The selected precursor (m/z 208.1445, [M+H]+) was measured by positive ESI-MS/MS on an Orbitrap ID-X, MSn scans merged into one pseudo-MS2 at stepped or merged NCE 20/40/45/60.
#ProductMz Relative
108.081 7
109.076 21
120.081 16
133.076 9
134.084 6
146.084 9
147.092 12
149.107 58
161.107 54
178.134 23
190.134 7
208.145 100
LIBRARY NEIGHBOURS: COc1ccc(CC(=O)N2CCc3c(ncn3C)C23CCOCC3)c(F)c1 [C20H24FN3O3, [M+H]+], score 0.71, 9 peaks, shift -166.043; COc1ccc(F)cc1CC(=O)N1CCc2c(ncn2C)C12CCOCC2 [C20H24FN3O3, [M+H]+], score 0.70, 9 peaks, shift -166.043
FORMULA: C11H17N3O
SMILES: C1COCCC12NCCc1c2ncn1C
